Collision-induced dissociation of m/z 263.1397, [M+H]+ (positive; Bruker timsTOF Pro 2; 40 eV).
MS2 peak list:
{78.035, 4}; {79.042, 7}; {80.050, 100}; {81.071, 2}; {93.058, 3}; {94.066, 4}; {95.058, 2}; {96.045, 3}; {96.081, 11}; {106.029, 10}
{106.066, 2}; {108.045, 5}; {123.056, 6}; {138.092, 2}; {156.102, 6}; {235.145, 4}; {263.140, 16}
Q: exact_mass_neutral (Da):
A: 262.1317
Q: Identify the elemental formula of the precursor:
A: C14H19N2O3+
Q: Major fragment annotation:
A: 106.029 C6H4NO+; 96.081 C6H10N+; 80.050 C5H6N+
Q: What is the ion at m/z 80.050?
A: C5H6N+
Q: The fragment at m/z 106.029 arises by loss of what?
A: C8H15NO2
Q: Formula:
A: C14H18N2O3
Q: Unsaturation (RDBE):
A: 7
Q: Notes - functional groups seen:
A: carboxylic acid, amide, pyridine
Q: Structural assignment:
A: O=C(O)CC1CCCN(C(=O)c2ccncc2)CC1
